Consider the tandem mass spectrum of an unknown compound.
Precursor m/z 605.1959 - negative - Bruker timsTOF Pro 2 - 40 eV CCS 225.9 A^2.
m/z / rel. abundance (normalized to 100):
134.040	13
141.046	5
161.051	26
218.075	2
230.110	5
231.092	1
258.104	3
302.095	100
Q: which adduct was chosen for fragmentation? [2M-H]-
Theoretical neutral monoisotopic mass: 303.1019
Formula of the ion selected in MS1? C30H27F2N6O6-
Fragment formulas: 302.095 C15H13FN3O3-; 161.051 C9H6FN2-; 141.046 C9H5N2-
Which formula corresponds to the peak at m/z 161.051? C9H6FN2-
Q: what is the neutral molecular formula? C15H14FN3O3
Q: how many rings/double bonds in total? 10
Notes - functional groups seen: carboxylic acid; amide; benzene ring; pyrazole; aryl fluoride
Output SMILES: O=C(O)CN(C(=O)c1ccn(-c2ccccc2F)n1)C1CC1
